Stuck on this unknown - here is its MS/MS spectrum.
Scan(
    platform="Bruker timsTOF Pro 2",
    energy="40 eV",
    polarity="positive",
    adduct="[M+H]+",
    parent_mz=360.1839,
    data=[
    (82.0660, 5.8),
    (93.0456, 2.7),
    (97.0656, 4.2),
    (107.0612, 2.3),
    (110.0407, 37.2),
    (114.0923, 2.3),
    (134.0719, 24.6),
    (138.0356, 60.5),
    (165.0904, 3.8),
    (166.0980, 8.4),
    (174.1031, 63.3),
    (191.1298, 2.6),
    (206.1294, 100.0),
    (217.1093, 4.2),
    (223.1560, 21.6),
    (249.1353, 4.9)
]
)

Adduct [M+H]+ -> M = 360.1839 - 1.0073 = 359.1766 Da
Within 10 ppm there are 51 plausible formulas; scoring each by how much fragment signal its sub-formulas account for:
C15H23F2N5O3 -0.8 ppm, 100%
C16H27FN3O3P -2.2 ppm, 100%
C18H22FN5O2 +2.4 ppm, 100%
C15H26FN5O2S -7.0 ppm, 100%
C13H25N7O3S +7.4 ppm, 99%
Fragment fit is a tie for C18H22FN5O2 and C15H23F2N5O3. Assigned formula C18H22FN5O2 (+2.4 ppm, RDBE 10).
Sub-formulas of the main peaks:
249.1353 C12H17N4O2+, loss of C6H6FN
174.1031 C10H12N3+, loss of C8H11FN2O2
166.0980 C8H12N3O+, loss of C10H11FN2O
138.0356 C7H5FNO+, loss of C11H18N4O
110.0407 C6H5FN+, loss of C12H18N4O2
97.0656 C6H9O+, loss of C12H14FN5O
82.0660 C5H8N+, loss of C13H15FN4O2
Substructure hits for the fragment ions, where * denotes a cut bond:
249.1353 *C(=O)NCC1CC(OC)CN1c1cc(C)ncn1
174.1031 *CC1CC(*)CN1c1cc(C)ncn1
166.0980 *C(CN(*)c1cc(C)ncn1)OC
138.0356 *C(=O)Cc1ncccc1F
Result: 2-(3-fluoropyridin-2-yl)-N-{[(2S,4S)-4-methoxy-1-(6-methylpyrimidin-4-yl)pyrrolidin-2-yl]methyl}acetamide | C18H22FN5O2 | COC1CC(CNC(=O)Cc2ncccc2F)N(c2cc(C)ncn2)C1
